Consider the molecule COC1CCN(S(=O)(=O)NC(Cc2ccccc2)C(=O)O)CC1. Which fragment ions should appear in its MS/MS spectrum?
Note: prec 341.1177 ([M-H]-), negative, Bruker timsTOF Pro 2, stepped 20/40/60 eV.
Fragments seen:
{"peaks": [[118.0665,1000,"C8H8N-"],[226.0182,200,"C9H8NO4S-"],[64.9713,56,"HO2S-"],[116.0505,52,"C8H6N-"],[182.0280,42,"C8H8NO2S-"],[341.1164,29,"C15H21N2O5S-"],[198.0227,26,"C8H8NO3S-"]]}
CCS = 180.6
